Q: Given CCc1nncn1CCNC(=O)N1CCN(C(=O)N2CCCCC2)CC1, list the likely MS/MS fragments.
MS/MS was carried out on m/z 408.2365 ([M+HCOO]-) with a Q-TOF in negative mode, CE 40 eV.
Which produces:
81.033 8 C5H5O-
96.057 95 C4H6N3-
111.056 49 C5H7N2O-
196.146 100 C10H18N3O-
362.232 3 C17H28N7O2-
